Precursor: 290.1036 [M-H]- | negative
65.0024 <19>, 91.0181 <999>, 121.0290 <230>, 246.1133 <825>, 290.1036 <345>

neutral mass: 291.1107
formula: C15H17NO5
precursor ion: C15H16NO5-
fragments: 246.1133 C14H16NO3-; 121.0290 C7H5O2-; 91.0181 C6H3O-
neutral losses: CO2 (carbon dioxide) to 246.1133
smiles: O=C(O)CC1CCCCN1C(=O)c1cccc2c1OCO2
instrument: Bruker timsTOF Pro 2
collision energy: 20/40/60 eV combined
ccs: 177.6
